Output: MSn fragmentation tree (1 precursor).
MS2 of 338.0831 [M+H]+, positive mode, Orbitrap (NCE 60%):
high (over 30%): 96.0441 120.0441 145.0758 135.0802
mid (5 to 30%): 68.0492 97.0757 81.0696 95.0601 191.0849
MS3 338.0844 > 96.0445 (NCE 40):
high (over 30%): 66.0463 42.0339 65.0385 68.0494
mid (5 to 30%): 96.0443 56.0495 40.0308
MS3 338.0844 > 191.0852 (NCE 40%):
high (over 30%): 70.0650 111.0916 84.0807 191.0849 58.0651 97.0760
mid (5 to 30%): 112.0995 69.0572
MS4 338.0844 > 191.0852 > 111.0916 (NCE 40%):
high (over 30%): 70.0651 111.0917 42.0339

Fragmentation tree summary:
C11H20N3O5S2+ -(C6H14N2O4S2)-> C5H6NO+
C11H20N3O5S2+ -(C4H5NO3S)-> C7H15N2O2S+
Question: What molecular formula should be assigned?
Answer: C11H19N3O5S2
Question: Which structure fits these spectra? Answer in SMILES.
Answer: Cc1cc(CS(=O)(=O)N2CCN(S(C)(=O)=O)C(C)C2)on1
